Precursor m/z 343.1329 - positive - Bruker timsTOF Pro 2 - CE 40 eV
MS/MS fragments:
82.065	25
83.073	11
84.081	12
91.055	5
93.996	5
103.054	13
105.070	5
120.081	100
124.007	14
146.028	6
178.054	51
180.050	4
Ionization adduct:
[M+H]+
Give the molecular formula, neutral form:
C15H22N2O5S
SMILES:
COC1CCN(S(=O)(=O)NC(Cc2ccccc2)C(=O)O)CC1
